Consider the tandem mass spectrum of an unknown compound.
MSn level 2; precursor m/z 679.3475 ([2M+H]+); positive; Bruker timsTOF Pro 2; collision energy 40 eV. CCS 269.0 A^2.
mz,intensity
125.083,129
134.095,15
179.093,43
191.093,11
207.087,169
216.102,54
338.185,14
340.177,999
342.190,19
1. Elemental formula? C18H21N5O2
2. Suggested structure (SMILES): CCc1ccccc1N1CC(C(=O)N2CCCn3ncnc32)CC1=O
3. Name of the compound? 1-(2-ethylphenyl)-4-{4H,5H,6H,7H-[1,2,4]triazolo[1,5-a]pyrimidine-4-carbonyl}pyrrolidin-2-one
